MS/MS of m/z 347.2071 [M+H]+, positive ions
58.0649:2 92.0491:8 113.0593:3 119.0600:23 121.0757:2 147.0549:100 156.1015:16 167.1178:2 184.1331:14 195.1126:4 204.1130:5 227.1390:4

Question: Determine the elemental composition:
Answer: C18H26N4O3
Question: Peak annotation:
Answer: 156.1015 C8H14NO2+, 147.0549 C8H7N2O+, 119.0600 C7H7N2+
Question: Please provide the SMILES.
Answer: COC(=O)C1CCN(CCCNC(=O)c2cc3c(ccn3C)[nH]2)CC1
Question: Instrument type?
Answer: Orbitrap ID-X
Question: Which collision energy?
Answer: NCE 60%
